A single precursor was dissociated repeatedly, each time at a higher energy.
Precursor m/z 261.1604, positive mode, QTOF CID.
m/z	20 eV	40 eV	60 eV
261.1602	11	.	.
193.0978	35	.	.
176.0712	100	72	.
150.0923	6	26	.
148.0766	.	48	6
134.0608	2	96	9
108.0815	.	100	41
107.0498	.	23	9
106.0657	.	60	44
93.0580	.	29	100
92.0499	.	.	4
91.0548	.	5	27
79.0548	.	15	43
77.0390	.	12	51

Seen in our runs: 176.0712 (C10H10NO2+) tops the low-energy scan, 93.0580 (C6H7N+) tops the high-energy scan.
Which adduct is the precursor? [M+H]+
Give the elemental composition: C15H20N2O2
Propose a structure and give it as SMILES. CC(=O)Nc1cccc(C(=O)NC2(C)CCC2)c1C
